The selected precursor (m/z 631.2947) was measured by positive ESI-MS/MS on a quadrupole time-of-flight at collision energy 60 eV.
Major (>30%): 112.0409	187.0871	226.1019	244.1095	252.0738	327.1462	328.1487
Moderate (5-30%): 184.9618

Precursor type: [2M+Na]+
Mass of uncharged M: 304.1535
Candidate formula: C15H20N4O3
What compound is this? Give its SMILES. CC(O)CNC(=O)NCC(C)c1nc(-c2ccccc2)no1
Library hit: 3-[(2R)-2-hydroxypropyl]-1-[2-(3-phenyl-1,2,4-oxadiazol-5-yl)propyl]urea
